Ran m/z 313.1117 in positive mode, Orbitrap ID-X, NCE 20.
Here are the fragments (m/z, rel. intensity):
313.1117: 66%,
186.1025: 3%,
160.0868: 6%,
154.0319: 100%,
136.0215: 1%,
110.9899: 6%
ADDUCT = [M+H]+
FORMULA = C16H16N4OS
SMILES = c1(-c2cccnc2)cc(C)n(CCNC(=O)c2ccsc2)n1
